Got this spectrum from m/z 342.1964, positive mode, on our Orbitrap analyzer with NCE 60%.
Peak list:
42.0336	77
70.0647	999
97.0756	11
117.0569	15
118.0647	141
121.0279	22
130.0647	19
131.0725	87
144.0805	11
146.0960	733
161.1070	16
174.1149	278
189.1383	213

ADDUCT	[M+H]+
FORMULA	C20H24FN3O
SMILES	Cc1ccccc1N1CCN(CCC(=O)Nc2ccc(F)cc2)CC1
NAME	N-(4-fluorophenyl)-3-[4-(2-methylphenyl)piperazin-1-yl]propanamide
